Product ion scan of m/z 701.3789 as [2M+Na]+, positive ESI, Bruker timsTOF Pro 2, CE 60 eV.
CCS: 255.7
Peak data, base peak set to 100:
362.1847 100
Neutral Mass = 339.1947
Formula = C20H25N3O2
Fragments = 362.1847 C20H25N3NaO2+
